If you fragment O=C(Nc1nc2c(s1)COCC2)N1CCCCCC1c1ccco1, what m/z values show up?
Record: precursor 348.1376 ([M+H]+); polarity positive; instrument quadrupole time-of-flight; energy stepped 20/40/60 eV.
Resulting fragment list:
mz,intensity,formula
81.0338,13,C5H5O+
84.0812,12,C5H10N+
127.0329,100,C5H7N2S+
153.0122,8,C6H5N2OS+
157.0437,97,C6H9N2OS+
166.1233,16,C10H16NO+
183.0228,17,
348.1382,42,C17H22N3O3S+
